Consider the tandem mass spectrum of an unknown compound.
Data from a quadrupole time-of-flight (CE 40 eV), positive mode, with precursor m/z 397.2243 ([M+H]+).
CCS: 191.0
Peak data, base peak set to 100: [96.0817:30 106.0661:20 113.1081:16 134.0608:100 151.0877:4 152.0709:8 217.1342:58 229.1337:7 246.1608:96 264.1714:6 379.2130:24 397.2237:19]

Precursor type [M+H]+; M(neutral) = 397.2243 - 1.0073 = 396.2170 Da.
63 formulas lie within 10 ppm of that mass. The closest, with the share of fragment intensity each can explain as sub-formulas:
C15H28N10OS +0.5 ppm, 100%
C19H29FN4O4 -0.7 ppm, 100%
C20H33N2O4P -1.9 ppm, 100%
C22H28N4O3 +2.2 ppm, 100%
Tied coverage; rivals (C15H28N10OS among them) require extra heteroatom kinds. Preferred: C22H28N4O3, +2.2 ppm, RDBE 11.
Reading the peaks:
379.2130 C22H27N4O2+, loss of water (H2O)
246.1608 C14H20N3O+, loss of C8H9NO2
229.1337 C14H17N2O+, loss of C8H12N2O2
217.1342 C13H17N2O+, loss of C9H12N2O2
152.0709 C8H10NO2+, loss of C14H19N3O
134.0608 C8H8NO+, loss of C14H21N3O2
113.1081 C6H13N2+, loss of C16H16N2O3
106.0661 C7H8N+, loss of C15H21N3O3
96.0817 C6H10N+, loss of C16H19N3O3
Candidate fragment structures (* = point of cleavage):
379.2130 *C1(CNC(=O)Cc2cnccc2C)CCN(C(=O)Cc2cnccc2C)CC1
229.1337 *CC1(*)CCN(C(=O)Cc2cnccc2C)CC1
217.1342 *C1(*)CCN(C(=O)Cc2cnccc2C)CC1
152.0709 *CC(=O)N1CCC(O)(C*)CC1
Verdict: Cc1ccncc1CC(=O)NCC1(O)CCN(C(=O)Cc2cnccc2C)CC1 (formula C22H28N4O3).
